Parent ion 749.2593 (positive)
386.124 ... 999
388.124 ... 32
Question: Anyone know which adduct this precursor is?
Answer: [2M+Na]+
Question: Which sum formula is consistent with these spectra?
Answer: C18H22ClN3O3
Question: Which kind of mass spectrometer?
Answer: Bruker timsTOF Pro 2
Question: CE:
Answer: 60 eV
Question: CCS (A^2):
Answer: 272.6
